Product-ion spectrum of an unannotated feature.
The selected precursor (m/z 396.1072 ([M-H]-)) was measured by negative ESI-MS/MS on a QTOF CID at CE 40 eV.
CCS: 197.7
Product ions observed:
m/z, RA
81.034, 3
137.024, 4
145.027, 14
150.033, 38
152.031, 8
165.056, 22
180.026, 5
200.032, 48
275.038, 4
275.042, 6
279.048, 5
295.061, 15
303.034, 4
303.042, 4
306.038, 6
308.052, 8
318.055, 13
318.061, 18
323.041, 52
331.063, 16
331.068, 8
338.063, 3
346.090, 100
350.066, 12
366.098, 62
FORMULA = C19H18F3NO5
SMILES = COc1cc(C(=O)NC(CO)c2ccc(C(F)(F)F)cc2)cc2c1OCCO2
